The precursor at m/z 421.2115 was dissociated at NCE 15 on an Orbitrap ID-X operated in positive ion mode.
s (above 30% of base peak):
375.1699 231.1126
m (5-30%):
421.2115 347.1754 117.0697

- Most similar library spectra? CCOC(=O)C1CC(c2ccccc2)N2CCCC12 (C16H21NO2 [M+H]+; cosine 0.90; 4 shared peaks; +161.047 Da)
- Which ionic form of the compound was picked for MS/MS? [M+H-H2O]+
- Molecule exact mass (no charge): 438.2155
- What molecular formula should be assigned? C25H30N2O5
- Class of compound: Carboxylic acids and derivatives / Amino acids, peptides, and analogues
- SMILES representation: CCOC(=O)C(CCc1ccccc1)NC(C)C(=O)N1Cc2ccccc2CC1C(=O)O
- Give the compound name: quinapril
